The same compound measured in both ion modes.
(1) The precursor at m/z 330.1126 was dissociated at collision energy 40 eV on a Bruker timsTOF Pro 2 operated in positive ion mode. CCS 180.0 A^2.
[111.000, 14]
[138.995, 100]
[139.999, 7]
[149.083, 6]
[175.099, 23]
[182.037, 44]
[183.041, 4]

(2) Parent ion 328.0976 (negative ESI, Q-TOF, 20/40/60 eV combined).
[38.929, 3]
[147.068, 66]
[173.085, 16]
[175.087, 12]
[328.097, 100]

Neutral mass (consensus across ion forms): 329.1053 from 330.1126 as [M+H]+, 329.1049 from 328.0976 as [M-H]-
Write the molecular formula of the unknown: C16H16ClN5O
Fragmentation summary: from the [M+H]+ precursor, 182.037 C9H9ClNO+; 175.099 C9H11N4+; 138.995 C7H4ClO+; 111.000 C6H4Cl+
Compound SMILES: Cc1nnc(NCCNC(=O)c2ccccc2Cl)c(C#N)c1C
